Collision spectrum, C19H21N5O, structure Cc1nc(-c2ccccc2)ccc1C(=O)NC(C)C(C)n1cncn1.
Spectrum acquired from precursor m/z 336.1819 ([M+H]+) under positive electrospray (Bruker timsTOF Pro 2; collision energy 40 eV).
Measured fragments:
BIG PEAKS (above 30% of base peak): 168.0813 196.0762
MID-SIZE PEAKS (5-30%): 141.0703 167.0735 213.1030 267.1500
SMALL PEAKS (below 5%): 170.0961
